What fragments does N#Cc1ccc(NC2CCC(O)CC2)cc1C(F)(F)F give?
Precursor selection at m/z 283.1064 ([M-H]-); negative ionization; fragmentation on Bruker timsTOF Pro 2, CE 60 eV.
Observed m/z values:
[145.022 / 0.12, 151.031 / 0.17, 158.023 / 0.14 "C7H3F3N-", 170.022 / 0.17 "C8H3F3N-", 183.018 / 0.11 "C8H2F3N2-", 184.038 / 0.25 "C9H5F3N-", 185.033 / 1.00 "C8H4F3N2-"]
CCS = 163.0
